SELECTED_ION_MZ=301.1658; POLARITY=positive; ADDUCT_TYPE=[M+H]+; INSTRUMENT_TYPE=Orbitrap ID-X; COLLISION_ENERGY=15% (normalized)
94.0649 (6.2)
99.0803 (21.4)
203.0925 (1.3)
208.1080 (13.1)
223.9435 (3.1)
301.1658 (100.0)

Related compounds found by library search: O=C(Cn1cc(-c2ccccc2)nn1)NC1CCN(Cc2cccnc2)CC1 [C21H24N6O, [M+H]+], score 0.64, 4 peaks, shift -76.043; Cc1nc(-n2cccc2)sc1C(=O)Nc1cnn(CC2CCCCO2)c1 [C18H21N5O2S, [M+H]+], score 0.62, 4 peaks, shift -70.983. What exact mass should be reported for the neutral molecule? 300.1586. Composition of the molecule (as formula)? C16H20N4O2. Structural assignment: O=C(Nc1ccccc1)Nc1cnn(CC2CCOCC2)c1.
